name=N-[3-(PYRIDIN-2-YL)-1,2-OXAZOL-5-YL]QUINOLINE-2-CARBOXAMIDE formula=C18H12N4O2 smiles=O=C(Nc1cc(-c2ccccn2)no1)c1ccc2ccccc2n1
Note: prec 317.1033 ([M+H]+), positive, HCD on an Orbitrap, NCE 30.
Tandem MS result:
LARGE:
145.039 [C8H5N2O+]	146.060	173.071 [C10H9N2O+]	174.055
MEDIUM:
96.044	121.039	199.050	317.103 [C18H13N4O2+]
SMALL:
107.060	119.060 [C7H7N2+]	300.076 [C18H10N3O2+]
